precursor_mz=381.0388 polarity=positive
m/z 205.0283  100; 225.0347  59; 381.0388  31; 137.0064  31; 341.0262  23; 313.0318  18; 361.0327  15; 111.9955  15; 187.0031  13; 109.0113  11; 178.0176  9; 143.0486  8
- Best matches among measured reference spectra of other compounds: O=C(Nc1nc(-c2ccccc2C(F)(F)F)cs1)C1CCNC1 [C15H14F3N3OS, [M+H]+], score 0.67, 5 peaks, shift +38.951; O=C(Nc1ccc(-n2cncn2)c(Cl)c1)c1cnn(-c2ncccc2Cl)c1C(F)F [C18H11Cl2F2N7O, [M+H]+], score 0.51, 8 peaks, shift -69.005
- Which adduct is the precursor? [M+H]+
- Uncharged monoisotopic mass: 380.0310
- Which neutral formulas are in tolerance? C9H2F6N10O (-0.5 ppm), C11H9ClN10O2S (-1.0 ppm), C16H11ClF2N4OS (+1.3 ppm), C11H15ClF2O10 (-1.7 ppm); 203 CHNOPSFCl formulas within 10 ppm
- what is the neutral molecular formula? C16H11ClF2N4OS
- For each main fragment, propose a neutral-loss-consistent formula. 361.0327 C16H11ClFN4OS+; 341.0262 C16H10ClN4OS+; 187.0031 C8H5F2OS+; 137.0064 C7H5OS+
- Observed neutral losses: FH (hydrogen fluoride) to 361.0327
- Groups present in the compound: amide, thioether, benzene ring, pyridine, pyrazole, aryl chloride
- Please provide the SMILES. O=C(Nc1ccn(-c2ncccc2Cl)n1)c1ccccc1SC(F)F
- Annotated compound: N-[1-(3-chloropyridin-2-yl)-1H-pyrazol-3-yl]-2-[(difluoromethyl)sulfanyl]benzamide
- Instrument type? Bruker timsTOF Pro 2
- Collision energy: 20/40/60 eV combined
- CCS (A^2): 179.5
